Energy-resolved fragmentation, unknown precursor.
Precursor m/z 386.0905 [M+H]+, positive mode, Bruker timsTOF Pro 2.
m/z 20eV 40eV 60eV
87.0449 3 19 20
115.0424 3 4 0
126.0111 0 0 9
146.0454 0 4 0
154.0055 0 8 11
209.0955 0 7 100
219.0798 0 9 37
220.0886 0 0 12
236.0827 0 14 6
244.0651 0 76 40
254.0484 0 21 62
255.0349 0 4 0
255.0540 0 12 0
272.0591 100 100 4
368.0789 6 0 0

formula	C19H16ClN3O4
smiles	O=C(O)CCCC(=O)Nc1cc(Cl)ccc1-c1nc2ccccc2nc1O
